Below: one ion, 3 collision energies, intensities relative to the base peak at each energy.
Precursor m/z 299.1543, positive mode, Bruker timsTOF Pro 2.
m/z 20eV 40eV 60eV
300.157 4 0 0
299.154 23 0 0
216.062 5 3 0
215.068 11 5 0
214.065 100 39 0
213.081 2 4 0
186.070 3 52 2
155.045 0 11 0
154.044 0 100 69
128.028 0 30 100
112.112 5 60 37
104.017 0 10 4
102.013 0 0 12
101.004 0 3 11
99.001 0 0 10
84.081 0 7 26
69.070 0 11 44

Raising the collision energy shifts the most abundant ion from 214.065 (C8H12N3O2S+) to 128.028 (C4H6N3S+).
ADDUCT: [M+H]+
FRAGMENTS: 214.065 C8H12N3O2S+; 186.070 C7H12N3OS+; 154.044 C6H8N3S+; 128.028 C4H6N3S+; 112.112 C7H14N+; 104.017 C3H6NOS+; 102.013 C2H4N3S+; 101.004 C4H5OS+
FORMULA: C13H22N4O2S
SMILES: n1cn(CCOC)c(SC(C)C(=O)NC2CCCC2)n1
